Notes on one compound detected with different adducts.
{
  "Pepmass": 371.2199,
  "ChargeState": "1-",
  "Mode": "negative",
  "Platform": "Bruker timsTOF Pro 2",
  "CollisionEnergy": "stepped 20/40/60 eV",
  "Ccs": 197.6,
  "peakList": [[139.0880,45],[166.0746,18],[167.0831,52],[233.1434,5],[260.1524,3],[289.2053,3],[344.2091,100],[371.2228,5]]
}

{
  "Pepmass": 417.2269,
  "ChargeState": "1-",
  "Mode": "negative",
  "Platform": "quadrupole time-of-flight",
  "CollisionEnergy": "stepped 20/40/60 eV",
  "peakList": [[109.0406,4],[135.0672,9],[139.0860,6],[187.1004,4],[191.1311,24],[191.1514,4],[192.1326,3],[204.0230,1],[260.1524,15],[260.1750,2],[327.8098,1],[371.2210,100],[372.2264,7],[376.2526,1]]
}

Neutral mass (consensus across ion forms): 372.2272 from 371.2199 as [M-H]-; 372.2287 from 417.2269 as [M+HCOO]-
- what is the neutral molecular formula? C19H28N6O2
- For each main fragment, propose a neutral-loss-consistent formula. from the [M-H]- precursor, 344.2091 C18H26N5O2-, 260.1524 C13H18N5O-, 167.0831 C8H11N2O2-, 139.0880 C7H11N2O-
- Candidate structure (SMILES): CC(C)Cn1nnc2c1CC(c1nc(CC(=O)NC3CCCC3)no1)CC2
